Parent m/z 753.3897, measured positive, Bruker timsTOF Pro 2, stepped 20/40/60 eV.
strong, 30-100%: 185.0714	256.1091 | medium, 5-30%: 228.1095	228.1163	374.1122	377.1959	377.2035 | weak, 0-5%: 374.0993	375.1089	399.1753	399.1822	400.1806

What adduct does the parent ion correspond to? [2M+H]+. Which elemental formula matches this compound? C22H24N4O2. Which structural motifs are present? amide; benzene ring; pyrazole. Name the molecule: N-(2,6-dimethylphenyl)-2-(N-methyl-1-{4-[(1H-pyrazol-1-yl)methyl]phenyl}formamido)acetamide. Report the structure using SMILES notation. c1(Cn2cccn2)ccc(C(=O)N(C)CC(=O)Nc2c(C)cccc2C)cc1.
